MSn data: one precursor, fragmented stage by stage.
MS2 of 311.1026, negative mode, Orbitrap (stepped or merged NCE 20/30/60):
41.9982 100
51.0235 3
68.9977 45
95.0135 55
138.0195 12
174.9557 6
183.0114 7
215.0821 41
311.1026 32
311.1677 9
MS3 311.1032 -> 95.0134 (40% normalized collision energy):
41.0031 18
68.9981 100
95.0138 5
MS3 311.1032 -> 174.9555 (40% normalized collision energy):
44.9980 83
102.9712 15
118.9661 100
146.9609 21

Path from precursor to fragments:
C17H15N2O4- -(C12H12N2O2)-> C5H3O2-
- Precursor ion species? [M-H]-
- What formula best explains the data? C17H16N2O4
- Name: Piromelatine
- Annotation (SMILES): COc1ccc2[nH]cc(CCNC(=O)c3cc(=O)cco3)c2c1
